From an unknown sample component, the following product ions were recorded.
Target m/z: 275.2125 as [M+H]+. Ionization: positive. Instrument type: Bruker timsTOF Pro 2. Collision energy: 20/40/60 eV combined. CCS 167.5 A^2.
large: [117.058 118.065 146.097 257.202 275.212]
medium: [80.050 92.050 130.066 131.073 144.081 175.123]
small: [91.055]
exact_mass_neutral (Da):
274.2045
Dominant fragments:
146.097 C10H12N+; 118.065 C8H8N+; 117.058 C8H7N+
How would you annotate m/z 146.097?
C10H12N+
So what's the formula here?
C17H26N2O
Count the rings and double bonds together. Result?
6
Annotated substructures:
alcohol; secondary amine; pyridine
Report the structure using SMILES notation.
CC1CCCC1(O)CNC(c1ccccn1)C1CCC1
